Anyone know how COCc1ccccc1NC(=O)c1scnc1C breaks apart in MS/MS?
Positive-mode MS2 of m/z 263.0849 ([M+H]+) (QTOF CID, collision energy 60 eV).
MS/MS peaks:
77.0389 : 100, 132.0446 : 97, 104.0499 : 55, 78.0342 : 17, 115.0544 : 14, 70.9955 : 13, 106.0650 : 9, 128.0626 : 8, 100.0214 : 8, 128.0492 : 7, 116.0536 : 6, 143.0734 : 6, 129.0690 : 5, 73.0112 : 5, 102.0342 : 5, 126.0013 : 4
